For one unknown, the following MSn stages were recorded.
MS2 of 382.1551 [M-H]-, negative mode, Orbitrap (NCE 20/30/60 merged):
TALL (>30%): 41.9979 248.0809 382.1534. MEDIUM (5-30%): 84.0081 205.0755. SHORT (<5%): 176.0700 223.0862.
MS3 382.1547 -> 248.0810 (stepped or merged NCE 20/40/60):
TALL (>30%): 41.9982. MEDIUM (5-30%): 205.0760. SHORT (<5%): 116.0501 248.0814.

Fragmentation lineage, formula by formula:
C24H20N3O2- -(C9H10O)-> C15H10N3O-
Formula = C24H21N3O2
Smiles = O=C(NC(CO)Cc1ccccc1)c1cc(-c2ccccn2)nc2ccccc12
